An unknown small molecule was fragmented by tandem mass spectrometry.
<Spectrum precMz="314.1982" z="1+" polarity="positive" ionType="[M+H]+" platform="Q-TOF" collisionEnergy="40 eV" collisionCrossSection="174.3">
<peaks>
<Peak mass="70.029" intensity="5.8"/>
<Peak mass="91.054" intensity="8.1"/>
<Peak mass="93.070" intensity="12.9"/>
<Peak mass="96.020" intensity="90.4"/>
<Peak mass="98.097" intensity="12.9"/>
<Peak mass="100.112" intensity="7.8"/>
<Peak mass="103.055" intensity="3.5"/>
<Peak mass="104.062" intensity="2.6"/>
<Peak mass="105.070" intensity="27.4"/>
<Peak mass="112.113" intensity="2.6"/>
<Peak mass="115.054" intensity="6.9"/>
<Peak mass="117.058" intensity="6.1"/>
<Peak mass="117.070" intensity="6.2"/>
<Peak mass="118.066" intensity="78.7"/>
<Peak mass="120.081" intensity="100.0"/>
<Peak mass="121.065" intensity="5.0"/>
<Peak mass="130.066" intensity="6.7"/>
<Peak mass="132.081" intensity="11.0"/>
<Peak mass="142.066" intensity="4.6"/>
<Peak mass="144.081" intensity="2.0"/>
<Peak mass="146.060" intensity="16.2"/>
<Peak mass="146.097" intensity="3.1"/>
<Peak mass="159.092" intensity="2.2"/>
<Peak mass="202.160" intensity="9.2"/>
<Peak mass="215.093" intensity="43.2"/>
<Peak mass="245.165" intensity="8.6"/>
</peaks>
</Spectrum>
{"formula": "C17H23N5O", "smiles": "O=C(NCc1ccccc1CN1CCCCCC1)c1c[nH]nn1"}
